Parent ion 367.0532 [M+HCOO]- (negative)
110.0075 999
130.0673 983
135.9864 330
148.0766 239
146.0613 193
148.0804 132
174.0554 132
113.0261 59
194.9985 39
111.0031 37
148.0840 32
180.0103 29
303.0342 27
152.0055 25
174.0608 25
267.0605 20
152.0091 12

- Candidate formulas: C15H15ClN2O2S (+2.2 ppm), C7H14Cl2F2N6O2 (+8.3 ppm), C10H13ClF2N6S (-9.0 ppm); 100 CHNOPSFCl formulas within 10 ppm
- Composition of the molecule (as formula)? C15H15ClN2O2S
- Which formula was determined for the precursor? C16H16ClN2O4S-
- Annotate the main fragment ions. 174.0554 C10H8NO2-, 148.0766 C9H10NO-, 146.0613 C9H8NO-, 135.9864 C6H2NOS-, 130.0673 C9H8N-, 110.0075 C5H4NS-
- Best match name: 1-[(5-chlorothiophen-2-yl)methyl]-3-[(1R,2S)-2-hydroxy-2,3-dihydro-1H-inden-1-yl]urea
- Molecular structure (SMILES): O=C(NCc1ccc(Cl)s1)NC1c2ccccc2CC1O
- MS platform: Bruker timsTOF Pro 2
- Energy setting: 40 eV
- CCS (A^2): 186.2
